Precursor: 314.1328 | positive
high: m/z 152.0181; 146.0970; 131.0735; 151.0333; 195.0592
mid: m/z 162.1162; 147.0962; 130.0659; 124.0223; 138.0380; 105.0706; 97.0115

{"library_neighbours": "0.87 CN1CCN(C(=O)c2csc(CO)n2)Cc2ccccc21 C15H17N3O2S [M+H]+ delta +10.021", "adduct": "[M+H]+", "formula": "C17H19N3OS", "precursor_ion": "C17H20N3OS+", "groups": "amide, aniline nitrogen, benzene ring, thiazole", "smiles": "CN1CCN(C(=O)c2csc(C3CC3)n2)Cc2ccccc21", "name": "4-(2-cyclopropyl-1,3-thiazole-4-carbonyl)-1-methyl-2,3,4,5-tetrahydro-1H-1,4-benzodiazepine", "instrument": "Bruker timsTOF Pro 2", "collision_energy": "40 eV", "ccs": "170.6"}
